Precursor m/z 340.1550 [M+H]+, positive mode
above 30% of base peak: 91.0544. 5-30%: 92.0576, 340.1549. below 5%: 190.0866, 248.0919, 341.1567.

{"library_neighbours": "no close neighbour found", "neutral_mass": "339.1471", "formula": "C20H21NO4", "fragments": "91.0544 C7H7+", "smiles": "O=C(O)C1CN(C(=O)COCc2ccccc2)CC1c1ccccc1", "name": "(3S,4R)-1-[2-(benzyloxy)acetyl]-4-phenylpyrrolidine-3-carboxylic acid", "instrument": "Bruker timsTOF Pro 2", "collision_energy": "20 eV", "ccs": "180.9"}
